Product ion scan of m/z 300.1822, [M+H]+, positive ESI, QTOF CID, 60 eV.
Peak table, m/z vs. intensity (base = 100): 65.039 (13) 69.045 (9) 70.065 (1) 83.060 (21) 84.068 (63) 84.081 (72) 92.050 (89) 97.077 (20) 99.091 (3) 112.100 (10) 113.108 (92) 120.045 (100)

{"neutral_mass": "299.1746", "precursor_ion": "C16H22N5O+", "fragments": "120.045 C7H6NO+; 113.108 C6H13N2+; 92.050 C6H6N+", "formula": "C16H21N5O", "rdbe": "9", "groups": "amide; tertiary amine; pyridine; piperazine; imidazole", "smiles": "CCN1CCN(C(=O)Cc2ccncc2)CC1c1ncc[nH]1"}
